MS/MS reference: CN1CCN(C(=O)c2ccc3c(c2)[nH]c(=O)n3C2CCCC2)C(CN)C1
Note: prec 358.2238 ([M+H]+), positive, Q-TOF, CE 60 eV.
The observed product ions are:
> 30 %: 161.035 / 133.040
5–30 %: 105.045
